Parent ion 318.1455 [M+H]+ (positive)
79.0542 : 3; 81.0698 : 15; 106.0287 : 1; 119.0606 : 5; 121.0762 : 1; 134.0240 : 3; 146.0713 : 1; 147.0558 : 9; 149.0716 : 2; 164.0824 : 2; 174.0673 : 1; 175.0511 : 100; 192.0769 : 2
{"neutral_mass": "317.1376", "formula": "C16H19N3O4", "fragments": "175.0511 C9H7N2O2+; 147.0558 C8H7N2O+; 81.0698 C6H9+", "groups": "carboxylic acid; amide; furan; pyrazole", "smiles": "C1CC(NC(=O)c2cn(C)nc2-c2ccco2)CCC1C(=O)O", "instrument": "Bruker timsTOF Pro 2", "collision_energy": "40 eV", "ccs": "179.2"}
